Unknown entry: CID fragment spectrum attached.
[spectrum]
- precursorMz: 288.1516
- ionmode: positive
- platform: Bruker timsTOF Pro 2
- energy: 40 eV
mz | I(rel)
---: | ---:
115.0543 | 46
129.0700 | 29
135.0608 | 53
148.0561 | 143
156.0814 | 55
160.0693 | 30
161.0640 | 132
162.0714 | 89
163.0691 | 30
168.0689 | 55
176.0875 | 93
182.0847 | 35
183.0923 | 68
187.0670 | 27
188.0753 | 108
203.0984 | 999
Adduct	[M+H]+
Formula	C16H18FN3O
Groups	amide, benzene ring, pyrazole, aryl fluoride
Smiles	Cc1cnn(-c2ccc(C(C)NC(=O)C3CC3)cc2F)c1
